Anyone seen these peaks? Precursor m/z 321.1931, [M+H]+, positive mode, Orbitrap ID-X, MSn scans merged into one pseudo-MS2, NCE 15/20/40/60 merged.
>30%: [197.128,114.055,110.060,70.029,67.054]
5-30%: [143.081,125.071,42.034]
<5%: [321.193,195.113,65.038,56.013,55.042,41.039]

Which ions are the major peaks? 197.128 C10H17N2O2+; 143.081 C6H11N2O2+; 125.071 C6H9N2O+; 114.055 C5H8NO2+; 110.060 C6H8NO+; 70.029 C3H4NO+; 67.054 C5H7+; 42.034 C2H4N+. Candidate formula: C16H24N4O3. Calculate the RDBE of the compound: 7. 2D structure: CCc1cnc(OC2CCN(C(=O)N3CCOCC3)CC2)nc1.
